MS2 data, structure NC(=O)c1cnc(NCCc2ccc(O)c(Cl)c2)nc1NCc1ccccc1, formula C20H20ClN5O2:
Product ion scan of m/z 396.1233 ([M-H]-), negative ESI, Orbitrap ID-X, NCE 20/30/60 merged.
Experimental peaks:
396.1213 100 C20H19ClN5O2-
242.1038 55 C12H12N5O-
41.9981 23 CNO-
353.1155 8 C19H18ClN4O-
224.0935 7 C12H10N5-
378.1106 6 C20H17ClN5O-
199.0984 4 C11H11N4-
65.0140 4
